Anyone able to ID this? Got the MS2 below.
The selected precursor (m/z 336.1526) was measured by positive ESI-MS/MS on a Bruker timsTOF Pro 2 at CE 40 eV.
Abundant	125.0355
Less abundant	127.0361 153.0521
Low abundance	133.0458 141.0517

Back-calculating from [M+H]+, 336.1526 - 1.0073 yields a neutral mass of 335.1453 Da.
Taking C17H19F2N3O2 from the 45 candidates at 10 ppm (+2.4 ppm error, RDBE 9).
Explaining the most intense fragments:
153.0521 C9H7F2+, loss of C8H13N3O2
127.0361 C7H5F2+, loss of C10H15N3O2
125.0355 C5H5N2O2+, loss of C12H15F2N
Parts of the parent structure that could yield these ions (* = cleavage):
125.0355 *C(=O)c1cc(O)n(C)n1
Identified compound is N-{[1-(2,6-difluorophenyl)cyclopentyl]methyl}-5-hydroxy-1-methyl-1H-pyrazole-3-carboxamide; C17H19F2N3O2; Cn1nc(C(=O)NCC2(c3c(F)cccc3F)CCCC2)cc1O
Remember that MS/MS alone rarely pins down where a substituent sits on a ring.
